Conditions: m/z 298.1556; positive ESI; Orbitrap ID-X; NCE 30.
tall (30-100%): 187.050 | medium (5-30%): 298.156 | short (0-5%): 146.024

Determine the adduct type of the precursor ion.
[M+H]+
Which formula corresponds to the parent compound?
C17H19N3O2
Which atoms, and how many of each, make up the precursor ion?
C17H20N3O2+
Major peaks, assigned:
187.050 C10H7N2O2+
Compound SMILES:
Cc1nnc(-c2ccc(C(=O)N3CCC(C4CC4)C3)cc2)o1
